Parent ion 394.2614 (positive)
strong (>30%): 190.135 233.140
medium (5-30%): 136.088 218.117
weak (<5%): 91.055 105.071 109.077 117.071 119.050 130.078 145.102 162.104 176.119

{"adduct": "[M+H]+", "neutral_mass": "393.2529", "formula": "C23H31N5O", "fragments": "233.140 C12H17N4O+; 190.135 C11H16N3+; 136.088 C7H10N3+", "name": "N-[1-(6-ethylpyrimidin-4-yl)piperidin-4-yl]-2-(2-methylphenyl)pyrrolidine-1-carboxamide", "smiles": "CCc1cc(N2CCC(NC(=O)N3CCCC3c3ccccc3C)CC2)ncn1", "instrument": "Bruker timsTOF Pro 2", "collision_energy": "60 eV", "ccs": "199.2"}
